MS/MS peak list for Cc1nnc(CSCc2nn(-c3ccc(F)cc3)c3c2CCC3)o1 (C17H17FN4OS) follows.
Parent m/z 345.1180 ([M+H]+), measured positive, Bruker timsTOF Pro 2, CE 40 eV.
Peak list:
112.0219	8
122.0406	4
135.0484	4
148.0564	4
173.0563	3
174.0721	8
175.0793	7
187.0690	3
188.0874	6
215.0988	100
220.0600	4
247.0705	5
CCS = 178.5
